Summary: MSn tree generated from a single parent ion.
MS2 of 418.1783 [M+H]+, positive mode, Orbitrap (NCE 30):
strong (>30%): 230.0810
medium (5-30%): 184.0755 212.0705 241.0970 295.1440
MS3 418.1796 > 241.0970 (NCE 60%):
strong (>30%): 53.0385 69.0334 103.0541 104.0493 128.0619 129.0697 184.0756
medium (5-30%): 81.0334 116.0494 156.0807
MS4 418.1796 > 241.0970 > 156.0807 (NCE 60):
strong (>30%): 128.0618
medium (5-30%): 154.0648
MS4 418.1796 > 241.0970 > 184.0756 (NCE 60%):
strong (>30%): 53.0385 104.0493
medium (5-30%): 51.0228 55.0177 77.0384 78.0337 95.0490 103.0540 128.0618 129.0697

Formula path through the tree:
C21H28N3O4S+ -(C7H15NO2S)-> C14H13N2O2+ -(C3H3NO2)-> C11H10N+
C21H28N3O4S+ -(C7H15NO2S)-> C14H13N2O2+ -(C2H3NO)-> C12H10NO+
FORMULA: C21H27N3O4S
SMILES: CCS(=O)(=O)N(C)C1CCN(C(=O)c2nc(-c3ccccc3)oc2C2CC2)CC1
